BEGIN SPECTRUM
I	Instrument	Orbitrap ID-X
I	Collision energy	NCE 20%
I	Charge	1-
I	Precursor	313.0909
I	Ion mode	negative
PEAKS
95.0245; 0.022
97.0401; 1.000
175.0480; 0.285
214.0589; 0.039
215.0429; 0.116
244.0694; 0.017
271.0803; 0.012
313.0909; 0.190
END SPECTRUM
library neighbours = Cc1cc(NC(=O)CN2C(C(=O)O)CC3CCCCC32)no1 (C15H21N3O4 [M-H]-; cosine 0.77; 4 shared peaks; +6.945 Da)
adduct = [M-H]-
neutral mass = 314.0991
formula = C13H13F3N4O2
fragments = 214.0589 C9H7F3N3-, 175.0480 C7H6F3N2-, 97.0401 C4H5N2O-
smiles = Cc1cc(NC(=O)Cn2nc(C(F)(F)F)cc2C2CC2)no1
